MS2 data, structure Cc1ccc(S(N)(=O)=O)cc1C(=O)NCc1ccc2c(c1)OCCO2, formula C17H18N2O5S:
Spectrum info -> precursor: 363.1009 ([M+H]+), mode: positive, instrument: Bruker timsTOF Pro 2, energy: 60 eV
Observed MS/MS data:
77.039	30	C6H5+
89.040	3	C7H5+
91.055	7	C7H7+
93.071	9	C7H9+
103.055	8	C8H7+
105.034	22	C7H5O+
106.065	3	C7H8N+
121.066	19	C8H9O+
123.045	56	C7H7O2+
131.050	12	C9H7O+
149.060	100	C9H9O2+
198.023	2	C8H8NO3S+
